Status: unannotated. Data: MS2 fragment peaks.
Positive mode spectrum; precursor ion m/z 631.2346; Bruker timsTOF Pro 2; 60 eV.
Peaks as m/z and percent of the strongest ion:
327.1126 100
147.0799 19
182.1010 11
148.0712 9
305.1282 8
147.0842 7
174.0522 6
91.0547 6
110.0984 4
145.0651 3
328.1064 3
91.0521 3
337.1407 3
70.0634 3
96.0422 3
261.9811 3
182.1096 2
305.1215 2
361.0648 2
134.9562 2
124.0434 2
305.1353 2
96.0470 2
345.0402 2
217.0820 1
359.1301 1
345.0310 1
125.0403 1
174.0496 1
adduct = [2M+Na]+
neutral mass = 304.1223
formula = C16H17FN2O3
rdbe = 9
groups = amide, benzene ring, pyrrolidine, aryl fluoride
smiles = Cc1cc(CC(=O)N2CCC(Oc3cccc(F)c3)C2)no1
